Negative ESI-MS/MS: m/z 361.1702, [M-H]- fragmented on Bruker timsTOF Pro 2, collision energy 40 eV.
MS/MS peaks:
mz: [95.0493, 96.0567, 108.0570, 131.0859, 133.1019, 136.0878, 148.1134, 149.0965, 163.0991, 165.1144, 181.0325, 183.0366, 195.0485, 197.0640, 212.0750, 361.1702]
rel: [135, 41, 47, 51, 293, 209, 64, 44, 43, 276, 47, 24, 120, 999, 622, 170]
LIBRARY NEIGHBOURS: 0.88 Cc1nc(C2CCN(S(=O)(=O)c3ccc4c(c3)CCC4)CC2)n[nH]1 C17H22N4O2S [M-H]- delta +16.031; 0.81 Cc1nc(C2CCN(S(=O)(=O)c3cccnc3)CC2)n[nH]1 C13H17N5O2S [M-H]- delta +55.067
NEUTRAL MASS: 362.1776
FORMULA: C18H26N4O2S
PRECURSOR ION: C18H25N4O2S-
RDBE: 8
SMILES: CC(CC)c1ccc(S(=O)(=O)N2CCCC(c3n[nH]c(C)n3)C2)cc1
NAME: 1-[4-(butan-2-yl)benzenesulfonyl]-3-(5-methyl-1H-1,2,4-triazol-3-yl)piperidine
